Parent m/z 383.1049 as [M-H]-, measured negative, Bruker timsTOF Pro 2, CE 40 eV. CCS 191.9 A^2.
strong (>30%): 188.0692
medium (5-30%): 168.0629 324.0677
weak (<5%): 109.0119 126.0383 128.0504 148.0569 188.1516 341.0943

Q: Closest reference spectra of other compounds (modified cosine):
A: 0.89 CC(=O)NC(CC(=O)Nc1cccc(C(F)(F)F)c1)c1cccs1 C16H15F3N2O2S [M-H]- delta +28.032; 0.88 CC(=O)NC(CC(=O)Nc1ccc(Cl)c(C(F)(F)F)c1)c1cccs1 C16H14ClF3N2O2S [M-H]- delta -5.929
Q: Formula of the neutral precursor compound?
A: C18H19F3N2O2S
Q: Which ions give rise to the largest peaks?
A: 324.0677 C16H13F3NOS-, 188.0692 C9H9F3N-, 168.0629 C9H8F2N-
Q: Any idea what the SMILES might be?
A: CC(=O)NC(CC(=O)Nc1cccc(CCC(F)(F)F)c1)c1cccs1
